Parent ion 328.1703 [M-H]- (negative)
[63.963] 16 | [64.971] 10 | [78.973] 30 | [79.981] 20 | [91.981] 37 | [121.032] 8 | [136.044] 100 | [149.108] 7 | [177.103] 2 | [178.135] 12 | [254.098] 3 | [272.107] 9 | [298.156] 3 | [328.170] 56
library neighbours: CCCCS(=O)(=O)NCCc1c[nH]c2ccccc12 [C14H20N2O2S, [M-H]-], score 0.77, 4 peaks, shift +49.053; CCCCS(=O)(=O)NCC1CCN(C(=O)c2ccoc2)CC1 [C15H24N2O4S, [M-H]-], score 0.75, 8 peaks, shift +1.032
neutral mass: 329.1773
candidate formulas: C13H21F2N7O (0.0 ppm), C15H27N3O3S (+0.8 ppm), C11H27N3O8 (-6.8 ppm), C17H25F2NO3 (-8.1 ppm); 31 CHNOPSFCl formulas within 10 ppm
formula: C15H27N3O3S
fragments: 136.044 C4H10NO2S-; 91.981 CH2NO2S-; 79.981 H2NO2S-; 78.973 HNO2S-; 63.963 O2S-
smiles: Cc1nn(C)c(C)c1C1OCCC1CNS(=O)(=O)CC(C)C
instrument: Bruker timsTOF Pro 2
collision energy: 40 eV
ccs: 181.8
